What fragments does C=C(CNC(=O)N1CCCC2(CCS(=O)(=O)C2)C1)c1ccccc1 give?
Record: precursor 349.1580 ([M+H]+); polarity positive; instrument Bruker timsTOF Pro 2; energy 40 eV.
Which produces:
79.054: 45 C6H7+
91.055: 25 C7H7+
93.070: 58 C7H9+
107.086: 86 C8H11+
109.102: 23 C8H13+
123.068: 28 C7H9NO+
136.076: 31 C8H10NO+
150.091: 38 C9H12NO+
151.099: 58 C9H13NO+
152.108: 29 C9H14NO+
190.091: 17 C8H16NO2S+
216.070: 100 C9H14NO3S+
CCS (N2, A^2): 172.5
